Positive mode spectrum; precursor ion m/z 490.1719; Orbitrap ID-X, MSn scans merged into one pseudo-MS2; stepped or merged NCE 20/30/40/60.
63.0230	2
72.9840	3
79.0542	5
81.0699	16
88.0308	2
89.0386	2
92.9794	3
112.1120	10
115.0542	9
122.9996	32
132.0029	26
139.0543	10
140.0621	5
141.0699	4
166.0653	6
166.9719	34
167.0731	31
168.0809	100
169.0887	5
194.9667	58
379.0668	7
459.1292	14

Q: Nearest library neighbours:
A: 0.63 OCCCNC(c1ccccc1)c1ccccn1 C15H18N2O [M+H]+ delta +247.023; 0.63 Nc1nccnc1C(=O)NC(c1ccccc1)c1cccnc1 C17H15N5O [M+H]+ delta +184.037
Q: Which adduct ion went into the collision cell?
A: [M+H]+
Q: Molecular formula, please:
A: C28H28ClN3OS
Q: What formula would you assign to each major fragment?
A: 194.9667 C9H4ClOS+; 168.0809 C12H10N+; 167.0731 C12H9N+; 166.9719 C8H4ClS+; 132.0029 C8H4S+
Q: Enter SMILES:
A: CNC1CCC(N(Cc2cccc(-c3ccncc3)c2)C(=O)c2sc3ccccc3c2Cl)CC1
